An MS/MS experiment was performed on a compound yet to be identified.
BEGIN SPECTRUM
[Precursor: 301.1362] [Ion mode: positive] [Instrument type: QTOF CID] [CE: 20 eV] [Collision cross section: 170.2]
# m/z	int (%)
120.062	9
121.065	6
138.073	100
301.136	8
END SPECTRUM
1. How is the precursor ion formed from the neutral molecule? [M+H]+
2. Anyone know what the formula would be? C14H18F2N2O3
3. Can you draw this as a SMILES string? COc1cccc(CNC(=O)N2CC(F)(F)CC2CO)c1
